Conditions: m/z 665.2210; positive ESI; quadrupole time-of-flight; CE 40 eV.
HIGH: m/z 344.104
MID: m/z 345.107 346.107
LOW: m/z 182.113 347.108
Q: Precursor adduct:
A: [2M+Na]+
Q: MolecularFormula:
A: C15H19N3O3S
Q: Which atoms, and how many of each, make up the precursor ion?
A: C30H38N6NaO6S2+
